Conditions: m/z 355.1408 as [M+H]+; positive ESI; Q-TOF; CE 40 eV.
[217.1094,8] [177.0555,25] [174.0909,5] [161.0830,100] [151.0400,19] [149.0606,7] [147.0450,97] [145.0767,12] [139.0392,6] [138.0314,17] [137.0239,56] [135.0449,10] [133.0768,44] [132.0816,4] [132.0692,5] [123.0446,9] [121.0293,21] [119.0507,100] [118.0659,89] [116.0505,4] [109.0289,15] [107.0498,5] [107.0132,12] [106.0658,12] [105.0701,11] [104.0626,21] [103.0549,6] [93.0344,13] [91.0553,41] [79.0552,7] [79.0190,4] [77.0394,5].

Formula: C18H18N4O4
Fragments: 161.0830 C8H9N4+, 147.0450 C9H7O2+, 119.0507 C8H7O+
Rdbe: 12
Groups: alcohol; benzene ring
Smiles: c1cc(C)ccc1-c1nnn(CC(O)COc2ccc3c(c2)OCO3)n1
